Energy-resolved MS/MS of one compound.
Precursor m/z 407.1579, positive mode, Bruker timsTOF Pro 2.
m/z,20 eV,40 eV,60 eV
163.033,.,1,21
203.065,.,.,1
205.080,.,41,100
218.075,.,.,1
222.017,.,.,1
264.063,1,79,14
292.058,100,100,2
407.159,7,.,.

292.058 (C13H14N3OS2+) dominates at low energy and 205.080 (C11H13N2S+) at high energy.
What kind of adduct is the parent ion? [M+H]+
Write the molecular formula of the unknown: C19H26N4O2S2
Elucidated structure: CC1CCc2c(sc3nc(SCC(=O)N4CC(C)OC(C)C4)nc(N)c23)C1
